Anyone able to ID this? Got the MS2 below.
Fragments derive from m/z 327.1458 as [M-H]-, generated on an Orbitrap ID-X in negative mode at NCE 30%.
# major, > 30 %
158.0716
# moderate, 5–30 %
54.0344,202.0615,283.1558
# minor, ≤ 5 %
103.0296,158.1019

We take [M-H]-, so the intact neutral weighs 327.1458 + 1.0073 = 328.1531 Da.
Mass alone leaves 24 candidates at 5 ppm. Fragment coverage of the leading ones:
C12H21ClN8O +1.2 ppm, 88%
C17H20N4O3 -1.4 ppm, 99%
C14H21FN4O4 -4.9 ppm, 95%
The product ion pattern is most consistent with C17H20N4O3 (mass error -1.4 ppm, RDBE 10).
Taking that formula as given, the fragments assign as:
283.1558 C16H19N4O-, loss of carbon dioxide (CO2)
202.0615 C10H8N3O2-, loss of C7H11NO
158.0716 C9H8N3-, loss of C8H11NO3
54.0344 C3H4N-, loss of C14H15N3O3
Fragment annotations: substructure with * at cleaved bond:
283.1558 *CC1CCCCN1C(=O)c1cc(-c2ccncc2)nn1C
158.0716 *c1cc(-c2ccncc2)nn1C
The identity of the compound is Cn1nc(-c2ccncc2)cc1C(=O)N1CCCCC1CC(=O)O, formula C17H20N4O3.
